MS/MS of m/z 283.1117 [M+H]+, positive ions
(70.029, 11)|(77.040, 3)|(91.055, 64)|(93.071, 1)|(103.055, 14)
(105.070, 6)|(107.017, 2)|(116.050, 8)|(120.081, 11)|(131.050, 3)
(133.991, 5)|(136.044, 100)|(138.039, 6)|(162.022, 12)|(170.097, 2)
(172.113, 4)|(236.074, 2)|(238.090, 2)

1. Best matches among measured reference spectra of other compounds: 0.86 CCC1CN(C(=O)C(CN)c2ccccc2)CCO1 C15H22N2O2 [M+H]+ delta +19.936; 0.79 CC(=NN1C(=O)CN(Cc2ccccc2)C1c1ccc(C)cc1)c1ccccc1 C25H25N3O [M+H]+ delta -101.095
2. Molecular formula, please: C13H18N2O3S
3. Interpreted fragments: 162.022 C5H8NO3S+, 136.044 C4H10NO2S+, 120.081 C8H10N+, 103.055 C8H7+, 91.055 C7H7+
4. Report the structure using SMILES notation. O=C(C(CN)c1ccccc1)N1CCS(=O)(=O)CC1
5. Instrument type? Bruker timsTOF Pro 2
6. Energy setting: 40 eV
7. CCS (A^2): 165.0
